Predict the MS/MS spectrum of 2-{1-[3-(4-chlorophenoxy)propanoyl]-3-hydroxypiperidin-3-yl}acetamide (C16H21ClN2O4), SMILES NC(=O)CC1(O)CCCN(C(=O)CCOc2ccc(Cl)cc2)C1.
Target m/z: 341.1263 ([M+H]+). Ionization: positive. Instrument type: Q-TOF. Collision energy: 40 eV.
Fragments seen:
Product m/z	Relative intensity	ion
183.0218	125
178.0862	28	C10H12NO2+
152.1074	26	C9H14NO+
142.0866	42	C7H12NO2+
141.1030	505	C7H13N2O+
141.0110	180	C7H6ClO+
124.0765	416	C7H10NO+
113.0159	35	C6H6Cl+
112.0765	93	C6H10NO+
96.0819	999	C6H10N+
82.0663	42	C5H8N+
77.0402	25	C6H5+
CCS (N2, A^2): 175.2
